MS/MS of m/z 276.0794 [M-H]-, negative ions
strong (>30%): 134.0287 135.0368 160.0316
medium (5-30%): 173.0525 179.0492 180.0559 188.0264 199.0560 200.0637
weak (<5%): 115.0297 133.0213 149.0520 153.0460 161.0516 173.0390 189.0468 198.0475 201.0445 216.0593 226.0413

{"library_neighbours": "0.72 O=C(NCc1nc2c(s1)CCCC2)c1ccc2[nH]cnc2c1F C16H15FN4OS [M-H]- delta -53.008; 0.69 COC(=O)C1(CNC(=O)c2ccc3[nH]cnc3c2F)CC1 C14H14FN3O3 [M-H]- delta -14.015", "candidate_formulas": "C13H12FN3O3 (+1.5 ppm), C8H16ClN7S (-3.5 ppm), C6H17F2N5OS2 (+8.7 ppm); 33 CHNOPSFCl formulas within 10 ppm", "formula": "C13H12FN3O3", "precursor_ion": "C13H11FN3O3-", "groups": "ester; amide; methoxy; benzene ring; imidazole; aryl fluoride", "smiles": "COC(=O)C1(NC(=O)c2cc(F)cc3[nH]cnc23)CC1", "instrument": "Bruker timsTOF Pro 2", "collision_energy": "40 eV", "ccs": "162.2"}
